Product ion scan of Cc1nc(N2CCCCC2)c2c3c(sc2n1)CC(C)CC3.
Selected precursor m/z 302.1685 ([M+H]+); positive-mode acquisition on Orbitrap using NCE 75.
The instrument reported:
strong (>30%): 163.0324 177.0481 186.1151 193.0794 205.0795 219.0948 244.0904 245.0981 260.1216 302.1688
medium (5-30%): 46.9949 61.0105 62.0183 84.0806 151.0322 216.0592 217.0794 230.0747 246.1062
